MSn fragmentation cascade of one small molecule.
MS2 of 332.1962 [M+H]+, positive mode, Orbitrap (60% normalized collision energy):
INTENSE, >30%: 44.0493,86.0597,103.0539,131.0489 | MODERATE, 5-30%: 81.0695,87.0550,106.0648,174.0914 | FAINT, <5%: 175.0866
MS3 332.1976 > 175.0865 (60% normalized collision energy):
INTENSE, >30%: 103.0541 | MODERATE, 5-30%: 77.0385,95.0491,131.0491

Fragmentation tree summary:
C18H26N3O3+ -(C8H15NO2)-> C10H11N2O+
Anyone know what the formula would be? C18H25N3O3
Any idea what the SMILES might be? O=C1CC(c2ccccc2)N(C(=O)NC2CCC(O)CC2)CCN1
